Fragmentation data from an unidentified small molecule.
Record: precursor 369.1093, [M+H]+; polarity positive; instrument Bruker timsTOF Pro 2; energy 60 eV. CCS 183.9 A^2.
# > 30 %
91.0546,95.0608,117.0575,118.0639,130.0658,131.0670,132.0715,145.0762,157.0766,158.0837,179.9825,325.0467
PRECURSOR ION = C17H17ClF3N4+
FORMULA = C17H16ClF3N4
RDBE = 10
SMILES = Cn1nccc1C1=CC2CCC(C1)N2c1ncc(C(F)(F)F)cc1Cl
